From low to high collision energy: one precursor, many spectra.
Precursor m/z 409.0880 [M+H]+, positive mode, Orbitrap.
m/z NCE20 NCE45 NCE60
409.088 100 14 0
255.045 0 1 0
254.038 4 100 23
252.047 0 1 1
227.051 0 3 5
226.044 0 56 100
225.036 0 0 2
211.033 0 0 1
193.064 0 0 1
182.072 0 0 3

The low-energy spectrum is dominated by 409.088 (C21H18ClN4OS+), the high-energy spectrum by 226.044 (C12H8N3S+).
{"fragments": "254.038 C13H8N3OS+, 226.044 C12H8N3S+", "formula": "C21H17ClN4OS", "smiles": "Nc1c(C(=O)NCCc2ccc(Cl)cc2)sc2nc(-c3ccncc3)ccc12", "name": "3-amino-N-[2-(4-chlorophenyl)ethyl]-6-pyridin-4-ylthieno[2,3-b]pyridine-2-carboxamide"}
